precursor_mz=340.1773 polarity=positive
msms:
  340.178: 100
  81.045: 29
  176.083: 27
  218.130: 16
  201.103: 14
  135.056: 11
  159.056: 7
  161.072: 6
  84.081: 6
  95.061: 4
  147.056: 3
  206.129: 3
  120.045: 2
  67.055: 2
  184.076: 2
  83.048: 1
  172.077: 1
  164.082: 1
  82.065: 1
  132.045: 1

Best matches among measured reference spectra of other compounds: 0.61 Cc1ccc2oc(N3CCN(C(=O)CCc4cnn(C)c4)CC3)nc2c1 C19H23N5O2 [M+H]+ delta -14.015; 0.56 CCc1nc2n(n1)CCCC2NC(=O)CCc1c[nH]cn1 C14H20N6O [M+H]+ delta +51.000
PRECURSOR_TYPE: [M+H]+
Mass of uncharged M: 339.1695
Formulas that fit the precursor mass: C9H23FN9O2P (+1.1 ppm), C18H21N5O2 (+1.5 ppm), C10H25N7O4S (+3.4 ppm), C16H20F3N5 (+8.7 ppm), C18H26FNO2S (+9.4 ppm); 34 CHNOPSFCl formulas within 10 ppm
Assigned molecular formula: C18H21N5O2
Compound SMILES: CC1CC(NC(=O)CCc2cn[nH]c2)CN1c1nc2ccccc2o1
Which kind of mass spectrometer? Bruker timsTOF Pro 2
Energy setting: stepped 20/40/60 eV
CCS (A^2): 175.2
